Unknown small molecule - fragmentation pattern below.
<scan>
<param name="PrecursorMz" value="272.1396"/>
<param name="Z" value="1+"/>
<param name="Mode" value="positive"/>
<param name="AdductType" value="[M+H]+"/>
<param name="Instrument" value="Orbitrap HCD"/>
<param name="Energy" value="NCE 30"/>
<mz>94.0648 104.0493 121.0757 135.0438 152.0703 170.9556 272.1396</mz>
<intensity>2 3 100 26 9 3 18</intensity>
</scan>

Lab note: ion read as [M+H]+, so M = 272.1396 - 1.0073 = 271.1323 Da.
Candidates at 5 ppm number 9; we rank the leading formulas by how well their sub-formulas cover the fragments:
C15H17N3O2 +0.9 ppm, 98%
C12H18FN3O3 -3.3 ppm, 98%
C8H17N9S -1.6 ppm, 73%
C10H18ClN7 +4.1 ppm, 73%
C9H23Cl2N5 -2.7 ppm, 0%
Candidate C15H17N3O2 preferred (+0.9 ppm, RDBE 9); candidates such as C12H18FN3O3 achieve the same coverage only with more heteroatom kinds.
Consistent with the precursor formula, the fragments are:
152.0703 C8H10NO2+, loss of C7H8N2
135.0438 C8H7O2+, loss of C7H11N3; methylenedioxybenzyl or methoxybenzoyl
121.0757 C7H9N2+, loss of C8H9NO2
ID: COc1cccc(C(=O)NC2CCc3nc[nH]c3C2)c1  FORMULA: C15H17N3O2
